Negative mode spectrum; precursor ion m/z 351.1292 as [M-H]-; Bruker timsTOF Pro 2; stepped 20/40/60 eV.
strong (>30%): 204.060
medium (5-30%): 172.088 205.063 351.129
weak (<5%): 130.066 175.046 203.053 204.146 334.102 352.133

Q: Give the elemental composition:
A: C19H20N4OS
Q: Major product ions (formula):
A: 204.060 C10H10N3S-, 172.088 C10H10N3-
Q: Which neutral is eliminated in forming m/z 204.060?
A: C9H9NO
Q: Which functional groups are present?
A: amide; thioether; benzene ring
Q: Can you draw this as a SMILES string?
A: CCc1ccc(-c2nnc(SC(Cc3ccccc3)C(N)=O)[nH]2)cc1
